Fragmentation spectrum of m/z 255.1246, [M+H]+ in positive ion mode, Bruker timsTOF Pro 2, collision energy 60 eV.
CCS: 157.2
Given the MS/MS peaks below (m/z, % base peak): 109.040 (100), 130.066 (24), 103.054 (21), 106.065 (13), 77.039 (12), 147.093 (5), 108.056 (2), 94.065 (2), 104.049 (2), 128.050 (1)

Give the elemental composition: C14H14N4O
Which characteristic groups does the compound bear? benzene ring; pyrazole
Translate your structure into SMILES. Cc1cc(-c2nc(CCc3ccccc3)no2)n[nH]1
